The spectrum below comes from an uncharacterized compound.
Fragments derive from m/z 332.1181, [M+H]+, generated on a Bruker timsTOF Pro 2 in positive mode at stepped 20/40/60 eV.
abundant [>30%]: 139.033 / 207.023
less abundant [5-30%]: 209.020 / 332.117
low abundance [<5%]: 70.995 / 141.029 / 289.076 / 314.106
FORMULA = C15H17N5O2S
SMILES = CCCc1cc(NC(=O)c2cnc3sc(C)c(C)n3c2=O)n[nH]1
